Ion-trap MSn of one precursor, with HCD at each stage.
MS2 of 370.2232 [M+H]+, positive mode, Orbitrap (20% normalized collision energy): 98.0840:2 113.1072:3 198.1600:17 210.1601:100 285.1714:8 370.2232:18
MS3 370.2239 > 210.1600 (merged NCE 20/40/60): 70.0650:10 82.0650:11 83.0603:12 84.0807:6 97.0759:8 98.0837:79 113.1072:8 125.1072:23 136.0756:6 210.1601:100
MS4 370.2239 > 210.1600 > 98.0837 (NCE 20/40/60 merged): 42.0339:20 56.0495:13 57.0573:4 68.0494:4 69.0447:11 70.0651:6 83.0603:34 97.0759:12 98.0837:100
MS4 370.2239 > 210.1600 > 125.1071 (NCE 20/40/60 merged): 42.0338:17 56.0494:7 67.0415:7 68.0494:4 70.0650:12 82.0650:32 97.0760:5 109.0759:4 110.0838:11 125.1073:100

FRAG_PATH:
C20H28N5O2+ -(C9H8N2O)-> C11H20N3O+ -(C6H10NO)-> C5H10N2+
C20H28N5O2+ -(C9H8N2O)-> C11H20N3O+ -(C4H7NO)-> C7H13N2+
{"formula": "C20H27N5O2", "name": "N-cyclopropyl-2-{4-[2-(3-phenyl-1,2,4-oxadiazol-5-yl)ethyl]piperazin-1-yl}propanamide", "smiles": "CC(C(=O)NC1CC1)N1CCN(CCc2nc(-c3ccccc3)no2)CC1"}
